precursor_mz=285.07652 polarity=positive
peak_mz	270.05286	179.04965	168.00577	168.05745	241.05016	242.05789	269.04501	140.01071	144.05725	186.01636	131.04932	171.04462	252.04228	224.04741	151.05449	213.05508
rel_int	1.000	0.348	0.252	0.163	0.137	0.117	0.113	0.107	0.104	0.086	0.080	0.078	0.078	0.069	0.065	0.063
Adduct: [M+H]+
Candidate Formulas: C13H13FO6 (-1.3 ppm), C12H8F4N4 (+2.6 ppm), C16H12O5 (+2.7 ppm), C9H10ClFN8 (-3.0 ppm), C14H17FOS2 (-4.4 ppm); 19 CHNOPSFCl formulas within 5 ppm
Formula: C16H12O5
Np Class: Shikimates and Phenylpropanoids / Flavonoids
Smiles: COc1c(O)cc(O)c2c(=O)cc(-c3ccccc3)oc12
Name: Wogonin
Main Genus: Scutellaria
Instrument: Orbitrap ID-X
Collision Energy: NCE 60
